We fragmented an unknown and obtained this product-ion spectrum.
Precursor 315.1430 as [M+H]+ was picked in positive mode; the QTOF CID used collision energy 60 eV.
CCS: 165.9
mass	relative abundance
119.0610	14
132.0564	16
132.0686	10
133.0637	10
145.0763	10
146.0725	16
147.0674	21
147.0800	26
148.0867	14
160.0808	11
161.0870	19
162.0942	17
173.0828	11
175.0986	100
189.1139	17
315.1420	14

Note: [M+H]+ assumed; M = 315.1430 - 1.0073 = 314.1357 Da.
Considering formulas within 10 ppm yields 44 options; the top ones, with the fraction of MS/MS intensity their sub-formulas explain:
C14H17F3N4O +0.9 ppm, 95%
C9H15FN10O2 -2.0 ppm, 89%
C10H19N8O2P -3.6 ppm, 89%
C9H20F2N6O2S +6.6 ppm, 96%
Result: C14H17F3N4O (+0.9 ppm, RDBE 7). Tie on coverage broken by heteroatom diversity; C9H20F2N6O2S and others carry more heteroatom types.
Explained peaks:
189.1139 C10H13N4+, loss of C4H5F3O
148.0867 C8H10N3+, loss of C6H8F3NO
Explained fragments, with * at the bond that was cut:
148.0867 *c1ccnc2c1c(C)nn2C
Candidate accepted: FC(F)(F)C1(O)CCN(c2ccnc3c2c(C)nn3C)CC1, C14H17F3N4O.
